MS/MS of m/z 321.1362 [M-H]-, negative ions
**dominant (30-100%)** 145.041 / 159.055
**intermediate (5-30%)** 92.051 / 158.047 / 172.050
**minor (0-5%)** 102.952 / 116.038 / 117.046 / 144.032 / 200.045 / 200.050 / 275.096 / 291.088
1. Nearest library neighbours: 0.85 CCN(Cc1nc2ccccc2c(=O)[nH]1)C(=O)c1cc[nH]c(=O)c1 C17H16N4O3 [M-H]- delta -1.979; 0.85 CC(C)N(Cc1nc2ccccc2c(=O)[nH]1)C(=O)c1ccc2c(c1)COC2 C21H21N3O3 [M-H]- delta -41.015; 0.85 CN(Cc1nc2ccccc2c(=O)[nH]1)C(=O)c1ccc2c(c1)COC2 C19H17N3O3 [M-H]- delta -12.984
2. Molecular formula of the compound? C18H18N4O2
3. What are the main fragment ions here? 291.088 C16H11N4O2-, 172.050 C9H6N3O-, 159.055 C9H7N2O-, 158.047 C9H6N2O-, 145.041 C8H5N2O-, 117.046 C7H5N2-, 116.038 C7H4N2-, 92.051 C6H6N-
4. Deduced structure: O=c1[nH]c(CN(CC)C(=O)c2ccnc(C)c2)nc2ccccc12
5. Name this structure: N-ethyl-2-methyl-N-[(4-oxo-3,4-dihydroquinazolin-2-yl)methyl]pyridine-4-carboxamide
6. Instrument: Bruker timsTOF Pro 2
7. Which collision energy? 60 eV
8. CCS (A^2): 178.0
